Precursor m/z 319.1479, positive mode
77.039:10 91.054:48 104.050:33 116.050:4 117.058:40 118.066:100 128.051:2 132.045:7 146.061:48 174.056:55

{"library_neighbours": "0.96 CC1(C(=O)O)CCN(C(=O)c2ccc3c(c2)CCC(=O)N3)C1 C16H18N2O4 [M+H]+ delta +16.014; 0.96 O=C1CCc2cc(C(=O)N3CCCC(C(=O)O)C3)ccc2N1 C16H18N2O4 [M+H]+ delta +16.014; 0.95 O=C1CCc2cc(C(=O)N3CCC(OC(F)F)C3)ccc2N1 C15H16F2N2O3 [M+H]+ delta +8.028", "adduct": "[M+H]+", "candidate_formulas": "C17H22N2O2S (+1.3 ppm), C11H25Cl2FN4O (+5.3 ppm), C14H24Cl2N4 (+8.9 ppm); 44 CHNOPSFCl formulas within 10 ppm", "formula": "C17H22N2O2S", "fragments": "174.056 C10H8NO2+; 146.061 C9H8NO+; 118.066 C8H8N+; 117.058 C8H7N+; 91.054 C7H7+", "diagnostic_ions": "91.054 = benzyl/tropylium, 77.039 = phenyl", "smiles": "CC(C)C1CN(C(=O)c2ccc3c(c2)CCC(=O)N3)CCS1", "name": "6-[2-(propan-2-yl)thiomorpholine-4-carbonyl]-1,2,3,4-tetrahydroquinolin-2-one", "instrument": "Bruker timsTOF Pro 2", "collision_energy": "60 eV", "ccs": "181.1"}
